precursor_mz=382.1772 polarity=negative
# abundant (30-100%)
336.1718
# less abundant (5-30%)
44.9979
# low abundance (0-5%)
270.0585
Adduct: [M+HCOO]-
Neutral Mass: 337.1790
Candidate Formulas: C20H23N3O2 (-0.1 ppm), C17H27ClF3N (+1.7 ppm), C13H20FN9O (+4.5 ppm); 15 CHNOPSFCl formulas within 5 ppm
Formula: C20H23N3O2
Rdbe: 11
Smiles: c1(-c2ccc(C(C)NC(=O)C3(C)CCC(=O)NC3)cc2)cccnc1
Name: 3-methyl-6-oxo-N-{1-[4-(pyridin-3-yl)phenyl]ethyl}piperidine-3-carboxamide
Instrument: Orbitrap ID-X
Collision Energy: 20% (normalized)
